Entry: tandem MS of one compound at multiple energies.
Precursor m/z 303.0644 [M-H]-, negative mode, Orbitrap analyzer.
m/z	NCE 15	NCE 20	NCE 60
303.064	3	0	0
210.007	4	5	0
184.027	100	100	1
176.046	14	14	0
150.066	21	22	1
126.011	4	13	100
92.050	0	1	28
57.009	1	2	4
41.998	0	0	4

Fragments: 92.050 C6H6N-
Formula: C14H13ClN4O2
Smiles: Clc1ccc(NC(=O)NNC(=O)Nc2ccccc2)cc1
Name: N-(4-chlorophenyl)-N'-phenylhydrazine-1,2-dicarboxamide
